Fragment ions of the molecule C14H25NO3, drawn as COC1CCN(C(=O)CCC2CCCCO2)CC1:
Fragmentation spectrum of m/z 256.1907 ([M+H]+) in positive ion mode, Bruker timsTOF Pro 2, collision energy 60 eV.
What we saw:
(84.0811 | 100)
(79.0542 | 72)
(77.0388 | 52)
(67.0543 | 45)
(81.0705 | 42)
(95.0862 | 28)
(93.0700 | 16)
(65.0391 | 15)
(82.0653 | 15)
(71.0493 | 13)
(97.0657 | 13)
(85.0289 | 9)
(91.0538 | 8)
(80.0626 | 7)
(70.0652 | 5)
(81.0335 | 4)
CCS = 160.8
